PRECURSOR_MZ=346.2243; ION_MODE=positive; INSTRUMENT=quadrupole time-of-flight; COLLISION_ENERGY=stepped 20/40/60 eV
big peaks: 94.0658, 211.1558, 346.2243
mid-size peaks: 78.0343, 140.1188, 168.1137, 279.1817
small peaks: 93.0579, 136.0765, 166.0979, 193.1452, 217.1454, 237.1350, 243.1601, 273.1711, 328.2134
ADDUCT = [M+H]+
NEUTRAL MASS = 345.2165
FRAGMENTS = 279.1817 C14H23N4O2+, 211.1558 C10H19N4O+, 168.1137 C8H14N3O+, 140.1188 C7H14N3+, 94.0658 C6H8N+
FORMULA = C18H27N5O2
RDBE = 8
GROUPS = amide, morpholine
SMILES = CC(CC(=O)N1CCOC(c2nc(C(C)(C)C)n[nH]2)C1)n1cccc1
